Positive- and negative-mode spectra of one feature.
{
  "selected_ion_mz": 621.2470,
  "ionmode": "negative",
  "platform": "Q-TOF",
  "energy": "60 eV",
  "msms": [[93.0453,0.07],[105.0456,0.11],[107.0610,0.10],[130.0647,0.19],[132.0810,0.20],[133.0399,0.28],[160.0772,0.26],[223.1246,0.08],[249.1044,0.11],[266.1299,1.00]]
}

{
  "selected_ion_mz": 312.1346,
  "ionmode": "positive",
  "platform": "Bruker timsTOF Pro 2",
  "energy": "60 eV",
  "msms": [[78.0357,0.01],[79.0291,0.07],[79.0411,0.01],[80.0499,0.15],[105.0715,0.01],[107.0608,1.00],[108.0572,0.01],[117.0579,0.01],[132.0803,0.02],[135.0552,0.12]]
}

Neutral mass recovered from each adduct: 311.1271 from 621.2470 as [2M-H]-, 311.1273 from 312.1346 as [M+H]+.
{"formula": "C17H17N3O3", "fragments": "from the [2M-H]- precursor, 266.1299 C16H16N3O-, 160.0772 C10H10NO-, 133.0399 C7H5N2O-, 132.0810 C9H10N-, 130.0647 C9H8N-", "smiles": "O=C(O)C1c2ccccc2CCN1C(=O)CCc1ccncn1"}
